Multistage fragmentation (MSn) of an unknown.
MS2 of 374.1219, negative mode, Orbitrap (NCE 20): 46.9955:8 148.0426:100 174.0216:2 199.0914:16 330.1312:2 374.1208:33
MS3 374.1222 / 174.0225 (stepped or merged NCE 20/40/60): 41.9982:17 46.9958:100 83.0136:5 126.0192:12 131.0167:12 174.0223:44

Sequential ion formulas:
C20H21FNO3S-, minus C14H13F gives C6H8NO3S-
1. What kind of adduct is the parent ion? [M-H]-
2. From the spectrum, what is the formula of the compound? C20H22FNO3S
3. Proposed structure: CSCCC(NC(=O)C(C)c1ccc(-c2ccccc2)c(F)c1)C(=O)O
4. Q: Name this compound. Flurbiprofen L-methionine
